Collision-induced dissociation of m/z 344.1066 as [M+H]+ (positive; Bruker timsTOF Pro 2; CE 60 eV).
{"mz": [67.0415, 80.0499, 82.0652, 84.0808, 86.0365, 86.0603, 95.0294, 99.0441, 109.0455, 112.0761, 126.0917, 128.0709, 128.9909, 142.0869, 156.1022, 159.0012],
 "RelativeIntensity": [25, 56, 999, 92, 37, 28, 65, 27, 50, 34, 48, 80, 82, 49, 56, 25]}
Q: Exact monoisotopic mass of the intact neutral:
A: 343.0987
Q: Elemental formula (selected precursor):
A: C16H20ClFNO4+
Q: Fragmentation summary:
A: 128.9909 C6H3ClF+, 128.0709 C6H10NO2+, 95.0294 C6H4F+, 84.0808 C5H10N+, 82.0652 C5H8N+
Q: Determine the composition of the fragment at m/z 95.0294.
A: C6H4F+
Q: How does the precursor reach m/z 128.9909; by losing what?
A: C10H17NO4
Q: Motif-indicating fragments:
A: 109.0455 = fluorobenzyl, 84.0808 = tetrahydropyridinium (piperidine type)
Q: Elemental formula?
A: C16H19ClFNO4
Q: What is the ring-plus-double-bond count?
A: 7
Q: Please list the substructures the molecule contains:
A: ester; amide; benzene ring; piperidine; aryl fluoride; aryl chloride
Q: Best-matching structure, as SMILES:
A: c1cc(OCC(=O)N2CCC(C(=O)OCC)CC2)c(Cl)cc1F
Q: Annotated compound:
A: ethyl 1-[2-(2-chloro-4-fluorophenoxy)acetyl]piperidine-4-carboxylate
